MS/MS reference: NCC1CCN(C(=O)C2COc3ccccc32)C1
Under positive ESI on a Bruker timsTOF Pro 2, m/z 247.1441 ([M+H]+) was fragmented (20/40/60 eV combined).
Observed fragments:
84.081 12 C5H10N+
91.055 93 C7H7+
101.108 23 C5H13N2+
119.049 56 C8H7O+
217.135 2 C13H17N2O+
218.118 4 C13H16NO2+
229.134 4 C14H17N2O+
230.118 2 C14H16NO2+
247.145 100 C14H19N2O2+
Collision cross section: 154.8
